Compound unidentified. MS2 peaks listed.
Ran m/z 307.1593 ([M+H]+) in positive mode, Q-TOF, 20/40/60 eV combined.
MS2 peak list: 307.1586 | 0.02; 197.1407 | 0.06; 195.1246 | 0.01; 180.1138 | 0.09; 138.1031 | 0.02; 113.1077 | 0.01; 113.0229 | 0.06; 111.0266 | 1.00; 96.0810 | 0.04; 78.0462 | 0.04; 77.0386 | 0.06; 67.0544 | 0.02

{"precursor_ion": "C15H23N4OS+", "formula": "C15H22N4OS", "rdbe": "7", "groups": "secondary amine, tertiary amine, piperidine, thiophene", "smiles": "Cc1nc(CN2CCCC(NCc3ccc(C)s3)C2)no1"}
